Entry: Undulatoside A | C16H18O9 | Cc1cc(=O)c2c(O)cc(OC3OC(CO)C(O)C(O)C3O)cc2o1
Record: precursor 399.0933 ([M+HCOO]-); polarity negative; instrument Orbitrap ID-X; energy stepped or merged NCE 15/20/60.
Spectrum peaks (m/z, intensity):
Ion m/z | rel. int.
:-: | :-:
44.998 | 28
147.045 | 4
149.024 | 3
190.027 | 9
191.035 | 100
353.086 | 26
399.092 | 5
